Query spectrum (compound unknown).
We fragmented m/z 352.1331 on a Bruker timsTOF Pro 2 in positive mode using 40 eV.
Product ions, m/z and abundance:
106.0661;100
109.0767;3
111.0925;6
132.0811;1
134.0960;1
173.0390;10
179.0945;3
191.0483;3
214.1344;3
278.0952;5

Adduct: [M+H]+
Precursor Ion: C16H22N3O4S+
Neutral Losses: C3H6O2 (C3H6O2 (methyl acetate or propionic acid)) to 278.0952
Formula: C16H21N3O4S
Smiles: CCn1cc(S(=O)(=O)Nc2ccc(CC(C)C(=O)O)cc2)nc1C
